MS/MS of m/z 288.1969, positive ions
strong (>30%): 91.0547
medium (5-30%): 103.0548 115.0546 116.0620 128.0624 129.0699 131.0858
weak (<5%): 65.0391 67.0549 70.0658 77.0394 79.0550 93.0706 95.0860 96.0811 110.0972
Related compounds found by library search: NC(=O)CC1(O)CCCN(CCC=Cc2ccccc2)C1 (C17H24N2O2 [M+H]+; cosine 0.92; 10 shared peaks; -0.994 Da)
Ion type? [M+H]+
What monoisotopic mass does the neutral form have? 287.1885
What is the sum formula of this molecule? C18H25NO2
Write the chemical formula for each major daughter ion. 116.0620 C9H8+; 115.0546 C9H7+; 91.0547 C7H7+
Diagnostic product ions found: 91.0547 = benzyl/tropylium; 77.0394 = phenyl
Top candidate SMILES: O=C(N1CCCC(CO)CC1)C1(Cc2ccccc2)CC1
Which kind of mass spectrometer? Bruker timsTOF Pro 2
Which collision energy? 60 eV
